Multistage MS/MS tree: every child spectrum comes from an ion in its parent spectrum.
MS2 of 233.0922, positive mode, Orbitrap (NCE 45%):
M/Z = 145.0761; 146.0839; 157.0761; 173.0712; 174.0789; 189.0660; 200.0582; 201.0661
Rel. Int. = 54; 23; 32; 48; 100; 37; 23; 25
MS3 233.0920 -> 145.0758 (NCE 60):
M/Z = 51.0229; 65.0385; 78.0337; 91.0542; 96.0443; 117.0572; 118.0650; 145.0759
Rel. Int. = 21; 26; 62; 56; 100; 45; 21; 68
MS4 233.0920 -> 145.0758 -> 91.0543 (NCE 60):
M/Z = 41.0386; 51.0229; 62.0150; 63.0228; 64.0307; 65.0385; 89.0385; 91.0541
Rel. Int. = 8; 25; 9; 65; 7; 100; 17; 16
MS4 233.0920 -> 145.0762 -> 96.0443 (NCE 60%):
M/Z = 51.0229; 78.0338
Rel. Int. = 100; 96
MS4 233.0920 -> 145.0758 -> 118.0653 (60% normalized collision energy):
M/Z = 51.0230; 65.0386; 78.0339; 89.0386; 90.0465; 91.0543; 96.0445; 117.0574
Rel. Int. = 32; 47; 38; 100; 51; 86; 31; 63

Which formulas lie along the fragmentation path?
C12H13N2O3+ -(C3H4O3)-> C9H9N2+ -(C2H2N2)-> C7H7+
C12H13N2O3+ -(C3H4O3)-> C9H9N2+ -(CHN)-> C8H8N+
Which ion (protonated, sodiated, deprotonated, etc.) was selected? [M+H]+. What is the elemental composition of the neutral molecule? C12H12N2O3. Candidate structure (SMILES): COc1ccccc1-n1ncc(C(=O)O)c1C.
